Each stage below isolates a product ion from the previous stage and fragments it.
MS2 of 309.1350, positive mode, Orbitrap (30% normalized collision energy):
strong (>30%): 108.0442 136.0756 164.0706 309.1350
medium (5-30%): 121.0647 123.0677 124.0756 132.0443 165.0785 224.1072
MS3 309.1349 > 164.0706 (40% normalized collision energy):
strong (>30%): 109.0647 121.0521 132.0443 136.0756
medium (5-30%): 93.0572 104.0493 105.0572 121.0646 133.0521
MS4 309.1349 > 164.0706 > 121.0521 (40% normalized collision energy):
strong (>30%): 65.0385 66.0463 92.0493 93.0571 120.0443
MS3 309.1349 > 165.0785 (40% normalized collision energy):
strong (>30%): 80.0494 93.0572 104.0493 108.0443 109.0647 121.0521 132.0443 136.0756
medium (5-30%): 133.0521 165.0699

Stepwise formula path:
C17H17N4O2+ -(C8H7N3)-> C9H10NO2+ -(C2H3O)-> C7H7NO+
C17H17N4O2+ -(C8H6N3)-> C9H11NO2+
Give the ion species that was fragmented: [M+H]+. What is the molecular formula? C17H16N4O2. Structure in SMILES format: COc1ccccc1NC(=O)Cn1cc(-c2ccccc2)nn1.
